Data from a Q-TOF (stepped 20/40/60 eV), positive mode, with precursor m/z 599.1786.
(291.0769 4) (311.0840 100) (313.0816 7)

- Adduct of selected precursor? [2M+Na]+
- What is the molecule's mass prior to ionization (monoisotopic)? 288.0944
- Which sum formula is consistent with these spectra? C12H17FN2O3S
- What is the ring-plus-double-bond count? 5
